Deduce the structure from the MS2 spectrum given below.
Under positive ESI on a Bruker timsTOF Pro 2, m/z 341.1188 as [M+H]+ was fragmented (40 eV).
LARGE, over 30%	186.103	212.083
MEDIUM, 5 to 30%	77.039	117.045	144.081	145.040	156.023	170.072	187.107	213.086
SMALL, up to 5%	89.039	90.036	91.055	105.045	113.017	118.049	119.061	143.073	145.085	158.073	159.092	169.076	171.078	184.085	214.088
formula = C16H16N6OS
name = 5-cyclopropyl-N-(5-ethyl-1,3,4-thiadiazol-2-yl)-1-phenyl-1H-1,2,4-triazole-3-carboxamide
smiles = CCc1nnc(NC(=O)c2nc(C3CC3)n(-c3ccccc3)n2)s1
